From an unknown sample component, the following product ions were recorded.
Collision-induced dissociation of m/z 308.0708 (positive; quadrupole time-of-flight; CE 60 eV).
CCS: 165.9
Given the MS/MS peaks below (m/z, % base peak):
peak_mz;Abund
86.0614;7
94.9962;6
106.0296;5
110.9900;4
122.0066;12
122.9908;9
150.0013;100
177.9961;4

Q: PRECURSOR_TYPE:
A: [M+H]+
Q: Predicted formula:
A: C13H13N3O4S
Q: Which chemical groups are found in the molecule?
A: amide, morpholine, furan, thiazole
Q: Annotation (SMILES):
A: NC(=O)C1CN(C(=O)c2cnc(-c3ccco3)s2)CCO1
